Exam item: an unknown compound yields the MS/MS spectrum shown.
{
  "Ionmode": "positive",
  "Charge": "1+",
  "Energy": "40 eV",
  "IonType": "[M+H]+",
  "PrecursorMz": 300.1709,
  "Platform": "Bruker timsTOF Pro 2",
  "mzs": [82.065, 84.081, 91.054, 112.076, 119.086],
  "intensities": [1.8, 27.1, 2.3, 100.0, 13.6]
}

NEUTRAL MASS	299.1634
PRECURSOR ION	C17H22N3O2+
DIAGNOSTIC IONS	91.054 = benzyl/tropylium; 84.081 = tetrahydropyridinium (piperidine type)
FORMULA	C17H21N3O2
GROUPS	lactam; benzene ring
SMILES	Cc1cc(C)cc(Cc2noc(C3CCCC(=O)N3C)n2)c1
